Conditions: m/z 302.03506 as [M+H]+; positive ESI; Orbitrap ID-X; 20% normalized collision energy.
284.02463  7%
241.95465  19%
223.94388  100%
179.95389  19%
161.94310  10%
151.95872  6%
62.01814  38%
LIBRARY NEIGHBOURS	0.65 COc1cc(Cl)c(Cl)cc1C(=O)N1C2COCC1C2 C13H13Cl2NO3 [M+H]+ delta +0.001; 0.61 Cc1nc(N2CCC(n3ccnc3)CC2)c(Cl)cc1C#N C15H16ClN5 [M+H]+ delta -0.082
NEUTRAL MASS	301.0272
CANDIDATE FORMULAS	C7H10F2N3O6P (+0.8 ppm), C9H8FN5O4S (-1.1 ppm), C13H13Cl2NO3 (+1.8 ppm), C8H15NO7S2 (-4.0 ppm), C11H9ClFN3O4 (+4.1 ppm); 32 CHNOPSFCl formulas within 5 ppm
FORMULA	C13H13Cl2NO3
FRAGMENTS	284.02463 C13H12Cl2NO2+, 223.94388 C10H2Cl2O2+
RDBE	7
